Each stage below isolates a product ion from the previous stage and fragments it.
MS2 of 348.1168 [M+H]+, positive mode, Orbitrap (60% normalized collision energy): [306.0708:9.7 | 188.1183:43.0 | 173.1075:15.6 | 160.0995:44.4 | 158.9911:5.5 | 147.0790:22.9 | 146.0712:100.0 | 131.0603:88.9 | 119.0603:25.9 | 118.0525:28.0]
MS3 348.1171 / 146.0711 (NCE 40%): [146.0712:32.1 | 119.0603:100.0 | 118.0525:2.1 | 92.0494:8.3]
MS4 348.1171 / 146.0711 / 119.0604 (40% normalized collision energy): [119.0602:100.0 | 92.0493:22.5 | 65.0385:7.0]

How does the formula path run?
C17H19FN3O2S+, minus C9H11FO2S gives C8H8N3+, minus CHN gives C7H7N2+
{"formula": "C17H18FN3O2S", "name": "4-FLUORO-N-[(1-PROPYL-1H-1,3-BENZODIAZOL-5-YL)METHYL]BENZENE-1-SULFONAMIDE", "smiles": "CCCn1cnc2cc(CNS(=O)(=O)c3ccc(F)cc3)ccc21"}
